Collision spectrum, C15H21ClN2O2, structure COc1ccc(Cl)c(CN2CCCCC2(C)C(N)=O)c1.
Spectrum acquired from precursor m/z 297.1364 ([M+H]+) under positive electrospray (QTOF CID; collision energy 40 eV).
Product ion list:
91.0552 | 0.04; 98.0971 | 0.02; 125.0163 | 0.14; 155.0267 | 1.00; 252.1157 | 0.17
